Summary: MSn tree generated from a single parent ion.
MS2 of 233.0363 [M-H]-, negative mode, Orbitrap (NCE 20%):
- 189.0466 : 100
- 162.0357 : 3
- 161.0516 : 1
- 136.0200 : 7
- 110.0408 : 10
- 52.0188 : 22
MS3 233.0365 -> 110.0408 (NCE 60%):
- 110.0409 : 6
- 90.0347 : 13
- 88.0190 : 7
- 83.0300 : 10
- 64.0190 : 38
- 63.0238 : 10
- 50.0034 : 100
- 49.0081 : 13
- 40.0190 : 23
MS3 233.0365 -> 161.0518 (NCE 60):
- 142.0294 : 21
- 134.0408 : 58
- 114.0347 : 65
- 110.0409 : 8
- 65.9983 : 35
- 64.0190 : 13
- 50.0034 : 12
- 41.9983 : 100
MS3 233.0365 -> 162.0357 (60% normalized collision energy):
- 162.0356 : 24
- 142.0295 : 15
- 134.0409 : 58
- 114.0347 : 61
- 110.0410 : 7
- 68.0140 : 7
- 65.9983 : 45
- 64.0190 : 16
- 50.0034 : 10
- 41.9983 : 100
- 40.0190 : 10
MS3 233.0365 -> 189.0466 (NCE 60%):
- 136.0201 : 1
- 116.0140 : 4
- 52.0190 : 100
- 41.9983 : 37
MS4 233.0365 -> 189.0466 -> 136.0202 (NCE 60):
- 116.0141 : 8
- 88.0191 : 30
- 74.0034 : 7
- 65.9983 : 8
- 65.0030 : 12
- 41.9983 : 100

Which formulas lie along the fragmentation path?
C11H6FN2O3- -(C2O3)-> C9H6FN2-
C11H6FN2O3- -(CO2)-> C10H6FN2O-
Composition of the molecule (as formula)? C11H7FN2O3
Structure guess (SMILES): O=C(O)c1ccc(=O)n(-c2ccc(F)cc2)n1
